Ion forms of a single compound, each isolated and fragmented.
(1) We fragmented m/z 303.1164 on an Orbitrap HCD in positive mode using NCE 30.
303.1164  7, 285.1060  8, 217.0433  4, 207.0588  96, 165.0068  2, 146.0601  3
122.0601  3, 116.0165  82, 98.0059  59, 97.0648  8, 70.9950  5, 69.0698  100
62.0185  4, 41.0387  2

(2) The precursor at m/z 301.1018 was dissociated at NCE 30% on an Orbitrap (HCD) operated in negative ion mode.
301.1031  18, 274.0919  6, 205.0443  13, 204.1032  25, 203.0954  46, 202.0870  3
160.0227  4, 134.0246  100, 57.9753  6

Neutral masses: 302.1091 from 303.1164 as [M+H]+; 302.1091 from 301.1018 as [M-H]-.
FORMULA	C16H18N2O2S
FRAGMENTS	from the [M-H]- precursor, 274.0919 C15H16NO2S-; 205.0443 C10H9N2OS-; 204.1032 C12H14NO2-; 203.0954 C12H13NO2-; 134.0246 C7H4NO2-
SMILES	O=C(Nc1cccc(OCc2cscn2)c1)C1CCCC1
